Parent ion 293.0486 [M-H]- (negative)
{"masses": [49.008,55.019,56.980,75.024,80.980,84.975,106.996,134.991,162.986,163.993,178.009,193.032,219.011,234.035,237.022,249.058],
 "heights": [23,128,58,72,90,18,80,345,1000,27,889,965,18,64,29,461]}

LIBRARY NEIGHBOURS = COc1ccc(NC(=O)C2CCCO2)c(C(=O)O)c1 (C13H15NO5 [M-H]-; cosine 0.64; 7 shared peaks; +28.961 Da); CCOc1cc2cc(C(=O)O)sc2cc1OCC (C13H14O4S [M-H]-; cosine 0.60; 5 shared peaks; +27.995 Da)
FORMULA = C14H14O5S
PRECURSOR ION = C14H13O5S-
FRAGMENTS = 249.058 C13H13O3S-, 193.032 C10H9O2S-, 178.009 C9H6O2S-
NEUTRAL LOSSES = CO2 (carbon dioxide) to 249.058
CLASS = Organoheterocyclic compounds > Benzothiophenes > 1-benzothiophenes
GROUPS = carboxylic acid, ketone, methoxy, benzene ring, thiophene
SMILES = COc1cc2cc(C(=O)CCC(=O)O)sc2cc1OC
NAME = MSA-2
INSTRUMENT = Orbitrap ID-X, MSn scans merged into one pseudo-MS2
COLLISION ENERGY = stepped or merged NCE 15/20/40/60
